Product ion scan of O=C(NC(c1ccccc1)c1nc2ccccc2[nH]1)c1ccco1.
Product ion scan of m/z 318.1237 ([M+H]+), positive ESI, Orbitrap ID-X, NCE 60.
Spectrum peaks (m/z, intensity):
# strong (30-100%)
207.0916
# medium (5-30%)
95.0123, 176.0931, 206.0839
# weak (0-5%)
155.0367, 216.1248
